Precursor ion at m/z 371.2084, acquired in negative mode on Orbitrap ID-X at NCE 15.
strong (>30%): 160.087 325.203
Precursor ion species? [M+HCOO]-
Which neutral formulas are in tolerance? C11H30N6O3S (+0.6 ppm), C15H31FO6 (-0.8 ppm), C19H26N4O (-1.4 ppm), C11H28ClFN8 (-2.3 ppm), C16H32F2O2S (+3.3 ppm); 11 CHNOPSFCl formulas within 5 ppm
Elemental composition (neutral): C19H26N4O
Parent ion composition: C20H27N4O3-
Assigned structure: c1ccc2nc(C(C)NC(=O)NC3CCC4CCCC4C3)[nH]c2c1
